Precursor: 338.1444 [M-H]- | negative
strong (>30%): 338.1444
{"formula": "C18H21N5S", "instrument": "Orbitrap ID-X", "collision_energy": "NCE 20"}
